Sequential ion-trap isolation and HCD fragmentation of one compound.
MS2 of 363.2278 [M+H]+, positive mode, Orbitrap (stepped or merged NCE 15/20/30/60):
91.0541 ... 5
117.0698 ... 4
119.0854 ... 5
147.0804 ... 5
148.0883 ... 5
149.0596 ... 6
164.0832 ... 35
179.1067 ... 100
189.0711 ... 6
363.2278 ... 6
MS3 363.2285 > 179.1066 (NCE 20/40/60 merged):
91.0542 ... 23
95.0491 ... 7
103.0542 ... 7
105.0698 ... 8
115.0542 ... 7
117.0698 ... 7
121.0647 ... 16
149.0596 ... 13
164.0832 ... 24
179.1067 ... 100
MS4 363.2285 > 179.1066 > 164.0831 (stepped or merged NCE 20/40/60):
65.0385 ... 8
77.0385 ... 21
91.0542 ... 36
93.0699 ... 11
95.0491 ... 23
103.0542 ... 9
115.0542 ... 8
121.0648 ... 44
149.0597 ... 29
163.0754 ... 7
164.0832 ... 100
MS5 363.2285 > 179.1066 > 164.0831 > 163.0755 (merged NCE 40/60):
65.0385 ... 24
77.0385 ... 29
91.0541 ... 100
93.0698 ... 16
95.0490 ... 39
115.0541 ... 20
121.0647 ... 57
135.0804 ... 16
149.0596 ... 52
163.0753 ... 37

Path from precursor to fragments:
C20H31N2O4+ -(C9H16N2O2)-> C11H15O2+ -(CH3)-> C10H12O2+ -(H)-> C10H11O2+
- Formula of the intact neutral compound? C20H30N2O4
- Deduced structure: COc1cc(C)c(C(C)NC(=O)CN2CCOC3(CCC3)C2)cc1OC
- Known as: N-[1-(4,5-dimethoxy-2-methylphenyl)ethyl]-2-{5-oxa-8-azaspiro[3.5]nonan-8-yl}acetamide
